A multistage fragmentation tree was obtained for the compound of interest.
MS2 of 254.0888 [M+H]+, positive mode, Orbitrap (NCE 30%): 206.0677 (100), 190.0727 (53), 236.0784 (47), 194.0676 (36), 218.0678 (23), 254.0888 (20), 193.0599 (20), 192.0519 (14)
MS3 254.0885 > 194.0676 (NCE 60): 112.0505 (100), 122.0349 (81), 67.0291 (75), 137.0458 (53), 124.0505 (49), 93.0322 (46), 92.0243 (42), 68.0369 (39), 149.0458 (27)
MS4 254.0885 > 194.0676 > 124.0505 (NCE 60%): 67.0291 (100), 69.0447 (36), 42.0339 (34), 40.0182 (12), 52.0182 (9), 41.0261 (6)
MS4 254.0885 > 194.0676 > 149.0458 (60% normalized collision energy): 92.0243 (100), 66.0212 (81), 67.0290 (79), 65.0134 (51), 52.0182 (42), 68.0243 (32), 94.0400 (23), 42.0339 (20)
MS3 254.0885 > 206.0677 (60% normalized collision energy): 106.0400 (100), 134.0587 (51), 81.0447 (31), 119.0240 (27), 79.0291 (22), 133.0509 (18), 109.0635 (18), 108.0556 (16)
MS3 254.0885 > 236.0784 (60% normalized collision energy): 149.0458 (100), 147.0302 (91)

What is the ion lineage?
C9H12N5O4+ -(C2H4O2)-> C7H8N5O2+ -(CH3NO)-> C6H5N4O+
C9H12N5O4+ -(CH4O2)-> C8H8N5O2+
C9H12N5O4+ -(H2O)-> C9H10N5O3+
What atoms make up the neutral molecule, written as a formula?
C9H11N5O4
Tentative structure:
Nc1nc(=O)c2nc(C(O)C(O)CO)cnc2[nH]1
Compound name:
neopterin
